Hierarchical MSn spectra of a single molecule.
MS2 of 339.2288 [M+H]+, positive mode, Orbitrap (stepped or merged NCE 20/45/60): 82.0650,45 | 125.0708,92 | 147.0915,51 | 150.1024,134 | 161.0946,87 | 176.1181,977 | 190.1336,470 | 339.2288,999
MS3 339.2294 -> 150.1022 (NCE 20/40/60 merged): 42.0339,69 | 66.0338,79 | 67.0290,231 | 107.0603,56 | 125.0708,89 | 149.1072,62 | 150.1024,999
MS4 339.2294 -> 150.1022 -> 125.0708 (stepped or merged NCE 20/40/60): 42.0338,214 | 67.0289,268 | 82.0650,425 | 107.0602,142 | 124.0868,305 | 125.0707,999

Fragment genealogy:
C19H27N6+ -(C11H15N3)-> C8H12N3+
Question: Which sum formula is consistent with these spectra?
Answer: C19H26N6
Question: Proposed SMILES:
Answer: N1(c2nc(C)cc(C)n2)CCN(c2nc(C3CC3)nc(C)c2C)CC1
